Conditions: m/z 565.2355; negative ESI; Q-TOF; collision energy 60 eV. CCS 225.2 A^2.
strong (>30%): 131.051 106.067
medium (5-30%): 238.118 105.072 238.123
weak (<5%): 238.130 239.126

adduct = [2M-H]-
formula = C17H17NO3
precursor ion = C34H33N2O6-
fragments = 238.123 C16H16NO-; 131.051 C9H7O-; 106.067 C7H8N-; 105.072 C8H9-
smiles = Cc1ccc(CC(=O)Nc2cccc(CC(=O)O)c2)cc1
name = 2-{3-[2-(4-methylphenyl)acetamido]phenyl}acetic acid
